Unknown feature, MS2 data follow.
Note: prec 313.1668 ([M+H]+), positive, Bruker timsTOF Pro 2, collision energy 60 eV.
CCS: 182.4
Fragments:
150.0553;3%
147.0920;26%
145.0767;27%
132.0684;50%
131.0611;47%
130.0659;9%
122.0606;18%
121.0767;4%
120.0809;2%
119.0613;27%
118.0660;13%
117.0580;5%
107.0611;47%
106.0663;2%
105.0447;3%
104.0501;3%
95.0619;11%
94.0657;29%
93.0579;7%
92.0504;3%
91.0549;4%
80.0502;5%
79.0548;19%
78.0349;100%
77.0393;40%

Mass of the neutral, [M+H]+ basis: 313.1668 - 1.0073 = 312.1595 Da
Mass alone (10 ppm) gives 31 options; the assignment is C17H20N4O2, error +2.9 ppm, RDBE 10.
Top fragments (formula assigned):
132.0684 C8H8N2+, loss of C9H13N2O2
131.0611 C8H7N2+, loss of C9H14N2O2
107.0611 C6H7N2+, loss of C11H14N2O2
94.0657 C6H8N+, loss of C11H13N3O2
78.0349 C5H4N+, loss of C12H17N3O2
Structural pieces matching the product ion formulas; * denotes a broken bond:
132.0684 *CCN(C*)c1ccccn1
131.0611 *CCN(C*)c1ccccn1
78.0349 *c1ccccn1
Solution: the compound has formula C17H20N4O2 and SMILES CCc1cc(C(=O)NC2CCN(c3ccccn3)C2)cc(=O)[nH]1.
